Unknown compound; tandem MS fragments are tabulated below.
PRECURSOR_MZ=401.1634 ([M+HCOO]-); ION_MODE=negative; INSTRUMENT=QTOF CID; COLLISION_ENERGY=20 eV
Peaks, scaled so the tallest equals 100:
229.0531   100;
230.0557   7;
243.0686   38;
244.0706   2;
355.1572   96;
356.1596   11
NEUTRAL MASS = 356.1649
PRECURSOR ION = C20H22FN4O4-
FRAGMENTS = 355.1572 C19H20FN4O2-, 243.0686 C12H8FN4O-, 229.0531 C11H6FN4O-
NEUTRAL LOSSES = CH2O2 (formic acid from the adduct) to 355.1572
FORMULA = C19H21FN4O2
RDBE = 11
GROUPS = alcohol, benzene ring, pyrazole, pyrimidine, aryl fluoride
SMILES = CC1CCC(O)(Cn2cnc3c(cnn3-c3ccc(F)cc3)c2=O)CC1
NAME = 1-(4-fluorophenyl)-5-[(1-hydroxy-4-methylcyclohexyl)methyl]-1H,4H,5H-pyrazolo[3,4-d]pyrimidin-4-one
